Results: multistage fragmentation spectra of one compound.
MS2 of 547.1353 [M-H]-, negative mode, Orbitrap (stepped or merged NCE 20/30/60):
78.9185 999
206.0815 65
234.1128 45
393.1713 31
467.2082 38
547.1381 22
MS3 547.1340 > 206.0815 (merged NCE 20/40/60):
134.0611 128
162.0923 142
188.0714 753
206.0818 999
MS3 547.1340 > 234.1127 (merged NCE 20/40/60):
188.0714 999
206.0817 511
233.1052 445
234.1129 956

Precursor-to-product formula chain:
C28H28BrN4O3- -(C15H12BrN3)-> C13H16NO3-
{"formula": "C28H29BrN4O3", "smiles": "CCOC(=O)C(Cc1ccc(Nc2nccc3ccncc23)cc1)NC1=C(Br)C(=O)C12CCCCC2", "name": "Zaurategrast ethyl ester"}
